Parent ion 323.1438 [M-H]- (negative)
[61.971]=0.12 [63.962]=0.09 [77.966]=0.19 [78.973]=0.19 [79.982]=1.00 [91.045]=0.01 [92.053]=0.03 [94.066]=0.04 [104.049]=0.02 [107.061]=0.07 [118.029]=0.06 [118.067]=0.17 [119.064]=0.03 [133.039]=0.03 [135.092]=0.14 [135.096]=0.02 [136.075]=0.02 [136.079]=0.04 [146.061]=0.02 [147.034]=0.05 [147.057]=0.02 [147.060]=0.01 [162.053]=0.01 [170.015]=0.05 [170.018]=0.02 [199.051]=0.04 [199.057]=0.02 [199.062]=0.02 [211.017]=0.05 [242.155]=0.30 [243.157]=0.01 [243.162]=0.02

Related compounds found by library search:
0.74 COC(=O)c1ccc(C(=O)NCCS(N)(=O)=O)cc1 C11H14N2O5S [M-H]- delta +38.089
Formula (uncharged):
C16H24N2O3S
Can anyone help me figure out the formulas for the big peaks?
211.017 C8H7N2O3S-; 170.015 C6H6N2O2S-; 94.066 C6H8N-; 79.982 H2NO2S-; 78.973 HNO2S-; 77.966 NO2S-; 63.962 O2S-; 61.971 NOS-
What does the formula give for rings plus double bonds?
6
Resolved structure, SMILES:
c1(NC(=O)CC2CCCCC2)ccc(CC)c(S(N)(=O)=O)c1
Substance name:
2-cyclohexyl-N-(4-ethyl-3-sulfamoylphenyl)acetamide
Instrument:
Bruker timsTOF Pro 2
Energy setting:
60 eV
CCS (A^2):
180.7
